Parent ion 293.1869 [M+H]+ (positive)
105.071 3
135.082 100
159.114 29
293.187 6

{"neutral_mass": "292.1787", "candidate_formulas": "C13H25FN2O4 (-0.7 ppm), C16H24N2O3 (+3.2 ppm), C10H25N6O2P (+6.7 ppm), C9H21FN8O2 (+8.5 ppm), C11H22F2N6O (-9.2 ppm); 14 CHNOPSFCl formulas within 10 ppm", "formula": "C16H24N2O3", "precursor_ion": "C16H25N2O3+", "smiles": "COC(=O)CN1CCN(C(C)c2ccccc2OC)CC1", "instrument": "Bruker timsTOF Pro 2", "collision_energy": "20 eV", "ccs": "167.5"}
